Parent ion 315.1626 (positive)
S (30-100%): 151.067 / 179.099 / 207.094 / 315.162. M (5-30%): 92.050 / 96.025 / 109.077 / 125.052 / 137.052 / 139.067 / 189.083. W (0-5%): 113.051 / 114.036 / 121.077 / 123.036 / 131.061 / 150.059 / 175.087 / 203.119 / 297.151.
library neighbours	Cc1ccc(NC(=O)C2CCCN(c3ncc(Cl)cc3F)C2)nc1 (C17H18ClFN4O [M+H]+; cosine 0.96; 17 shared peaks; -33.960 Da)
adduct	[M+H]+
neutral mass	314.1543
formula	C17H19FN4O
groups	amide, pyridine, piperidine, aryl fluoride
smiles	Cc1ccc(NC(=O)C2CCCN(c3ccc(F)cn3)C2)nc1
instrument	Bruker timsTOF Pro 2
collision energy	20/40/60 eV combined
ccs	171.2
